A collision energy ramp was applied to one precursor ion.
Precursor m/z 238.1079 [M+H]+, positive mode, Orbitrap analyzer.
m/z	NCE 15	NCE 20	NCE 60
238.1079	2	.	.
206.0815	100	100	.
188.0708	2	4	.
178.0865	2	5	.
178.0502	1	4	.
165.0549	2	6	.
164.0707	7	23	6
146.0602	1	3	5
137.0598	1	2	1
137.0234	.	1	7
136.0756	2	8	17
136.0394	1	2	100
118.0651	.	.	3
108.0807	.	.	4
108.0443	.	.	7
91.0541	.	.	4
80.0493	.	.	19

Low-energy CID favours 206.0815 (C11H12NO3+), whereas high-energy CID favours 136.0394 (C7H6NO2+).
FRAGMENTS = 206.0815 C11H12NO3+; 164.0707 C9H10NO2+; 136.0756 C8H10NO+; 136.0394 C7H6NO2+
FORMULA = C12H15NO4
SMILES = CCOc1cc(NC(C)=O)ccc1C(=O)OC
NAME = Ethopabate
